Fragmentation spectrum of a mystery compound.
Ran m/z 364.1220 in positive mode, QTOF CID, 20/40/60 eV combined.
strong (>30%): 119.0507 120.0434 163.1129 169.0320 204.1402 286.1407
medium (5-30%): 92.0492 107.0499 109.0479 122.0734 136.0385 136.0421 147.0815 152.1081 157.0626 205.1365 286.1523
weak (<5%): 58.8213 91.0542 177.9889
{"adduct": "[M+H]+", "formula": "C18H21NO5S", "smiles": "CCCOc1cc(C)c(C)cc1S(=O)(=O)Nc1cccc(C(=O)O)c1"}
